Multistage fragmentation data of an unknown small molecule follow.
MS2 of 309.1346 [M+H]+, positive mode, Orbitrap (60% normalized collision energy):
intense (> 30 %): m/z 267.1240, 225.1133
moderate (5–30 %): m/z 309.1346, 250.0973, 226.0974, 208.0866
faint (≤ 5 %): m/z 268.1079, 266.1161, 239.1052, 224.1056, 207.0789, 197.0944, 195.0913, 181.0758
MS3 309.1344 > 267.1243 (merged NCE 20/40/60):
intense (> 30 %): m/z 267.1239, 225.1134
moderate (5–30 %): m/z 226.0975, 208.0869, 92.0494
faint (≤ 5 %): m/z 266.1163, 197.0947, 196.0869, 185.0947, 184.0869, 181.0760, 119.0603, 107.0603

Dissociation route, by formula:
C17H17N4O2+ -(C2H2O)-> C15H15N4O+
Top-ranked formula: C17H16N4O2. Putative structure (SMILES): c1ccc2[nH]c(-c3cc(NC(C)=O)cc(NC(C)=O)c3)nc2c1.
